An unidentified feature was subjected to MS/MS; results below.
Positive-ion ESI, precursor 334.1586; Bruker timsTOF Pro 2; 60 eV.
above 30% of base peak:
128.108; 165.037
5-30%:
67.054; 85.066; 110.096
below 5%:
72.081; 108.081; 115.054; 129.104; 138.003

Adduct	[M+H]+
Formula	C17H23N3O2S
Smiles	CN(Cc1nnc(-c2cc3c(s2)CCCC3)o1)CC1CC(O)C1
